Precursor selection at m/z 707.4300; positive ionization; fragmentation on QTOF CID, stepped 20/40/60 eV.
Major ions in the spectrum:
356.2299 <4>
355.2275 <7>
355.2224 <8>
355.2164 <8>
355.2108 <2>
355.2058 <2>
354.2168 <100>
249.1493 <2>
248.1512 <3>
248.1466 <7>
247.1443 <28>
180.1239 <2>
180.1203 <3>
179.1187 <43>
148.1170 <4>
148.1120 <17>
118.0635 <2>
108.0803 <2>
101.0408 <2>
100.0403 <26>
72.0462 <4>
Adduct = [2M+H]+
Formula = C21H27N3O2
Smiles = Cc1ccc(NC(=O)CN(C)C(=O)CNc2ccccc2C(C)C)cc1
